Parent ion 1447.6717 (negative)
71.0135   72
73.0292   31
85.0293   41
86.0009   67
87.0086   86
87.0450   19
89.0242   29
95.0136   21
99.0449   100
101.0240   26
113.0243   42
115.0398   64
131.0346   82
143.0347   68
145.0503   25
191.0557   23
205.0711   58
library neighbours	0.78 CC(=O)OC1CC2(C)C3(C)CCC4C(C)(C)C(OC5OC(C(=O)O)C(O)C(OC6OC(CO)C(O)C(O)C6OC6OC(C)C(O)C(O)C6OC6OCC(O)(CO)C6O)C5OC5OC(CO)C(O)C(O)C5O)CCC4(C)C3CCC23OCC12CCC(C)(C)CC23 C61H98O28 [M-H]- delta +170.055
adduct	[M-H]-
neutral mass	1448.6824
formula	C69H108O32
fragments	205.0711 C8H13O6-; 143.0347 C6H7O4-; 131.0346 C5H7O4-; 115.0398 C5H7O3-; 99.0449 C5H7O2-; 87.0086 C3H3O3-; 86.0009 C3H2O3-; 71.0135 C3H3O2-
class	Prenol lipids / Terpene glycosides
np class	Terpenoids; Triterpenoids
smiles	CC=C(C)C(=O)OC1C(OC(=O)C(C)=CC)C23C(O)CC4(C)C5(C)CCC6C(C)(C)C(OC7OC(C(=O)O)C(O)C(OC8OC(CO)C(O)C(O)C8OC8OC(C)C(O)C(O)C8OC8OCC(O)C(O)C8O)C7OC7OC(CO)C(O)C(O)C7O)CCC6(C)C5CCC4(OC2O)C3CC1(C)C
instrument	Orbitrap ID-X, MSn scans merged into one pseudo-MS2
collision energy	stepped or merged NCE 20/40/45/60
